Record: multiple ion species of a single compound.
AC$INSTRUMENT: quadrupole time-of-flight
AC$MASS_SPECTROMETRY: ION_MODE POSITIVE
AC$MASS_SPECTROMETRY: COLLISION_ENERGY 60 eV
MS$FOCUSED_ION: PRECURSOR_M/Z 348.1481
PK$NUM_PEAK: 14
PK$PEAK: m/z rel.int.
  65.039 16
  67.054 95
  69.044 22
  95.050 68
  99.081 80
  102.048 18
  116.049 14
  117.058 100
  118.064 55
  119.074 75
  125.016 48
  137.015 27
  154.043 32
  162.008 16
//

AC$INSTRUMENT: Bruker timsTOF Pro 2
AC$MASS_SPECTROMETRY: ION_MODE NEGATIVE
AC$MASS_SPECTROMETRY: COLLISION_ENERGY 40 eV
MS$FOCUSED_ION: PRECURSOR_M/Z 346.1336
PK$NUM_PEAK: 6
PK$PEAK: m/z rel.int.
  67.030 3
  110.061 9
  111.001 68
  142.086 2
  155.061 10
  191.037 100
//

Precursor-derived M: 347.1408 from 348.1481 as [M+H]+, 347.1409 from 346.1336 as [M-H]-.
Formula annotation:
C18H22ClN3O2
Fragment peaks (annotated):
from the [M+H]+ precursor, 119.074 C8H9N+, 117.058 C8H7N+, 99.081 C6H11O+, 95.050 C6H7O+, 67.054 C5H7+
Structural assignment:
COC1(C(=O)NCC(c2ccc(Cl)cc2)n2ccnc2)CCCC1
